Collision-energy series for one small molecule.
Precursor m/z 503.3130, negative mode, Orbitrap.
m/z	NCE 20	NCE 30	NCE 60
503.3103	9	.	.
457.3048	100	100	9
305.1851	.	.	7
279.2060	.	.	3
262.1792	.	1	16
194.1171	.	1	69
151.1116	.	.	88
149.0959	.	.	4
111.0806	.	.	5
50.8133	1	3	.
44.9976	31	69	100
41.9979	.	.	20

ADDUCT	[M+HCOO]-
FRAGMENTS	262.1792 C16H24NO2-, 194.1171 C11H16NO2-, 151.1116 C10H15O-, 41.9979 CNO-
FORMULA	C27H42N2O4
SMILES	CC12CCC(C(=O)NCCCCCNC(=O)C34CCC(C)(C(=O)C3)C4(C)C)(CC1=O)C2(C)C
